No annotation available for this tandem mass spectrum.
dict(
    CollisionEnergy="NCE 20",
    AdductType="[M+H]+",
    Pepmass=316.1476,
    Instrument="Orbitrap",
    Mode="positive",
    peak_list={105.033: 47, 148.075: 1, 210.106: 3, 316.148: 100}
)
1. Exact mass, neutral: 315.1405
2. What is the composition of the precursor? C17H22N3OS+
3. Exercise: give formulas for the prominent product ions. 105.033 C7H5O+
4. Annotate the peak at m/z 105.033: C7H5O+
5. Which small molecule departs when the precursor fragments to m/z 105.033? C10H17N3S
6. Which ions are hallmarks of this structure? 105.033 = benzoyl
7. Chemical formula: C17H21N3OS
8. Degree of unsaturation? 9
9. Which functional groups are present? amide; benzene ring; piperazine; thiazole
10. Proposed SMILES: c1cccc(C(=O)N2CCN(c3ncc(C(C)C)s3)CC2)c1
